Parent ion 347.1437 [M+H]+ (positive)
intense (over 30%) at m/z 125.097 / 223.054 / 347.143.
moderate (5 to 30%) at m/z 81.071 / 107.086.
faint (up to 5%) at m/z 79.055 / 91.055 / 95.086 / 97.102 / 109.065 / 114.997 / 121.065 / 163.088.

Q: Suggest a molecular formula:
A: C18H22N2O3S
Q: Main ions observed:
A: 125.097 C8H13O+, 121.065 C8H9O+, 107.086 C8H11+, 97.102 C7H13+, 81.071 C6H9+
Q: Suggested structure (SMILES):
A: COc1ccccc1Cc1nnc(SCC23CCCC2CCO3)o1
Q: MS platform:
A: Bruker timsTOF Pro 2
Q: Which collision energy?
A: 20 eV
Q: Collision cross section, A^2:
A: 183.7
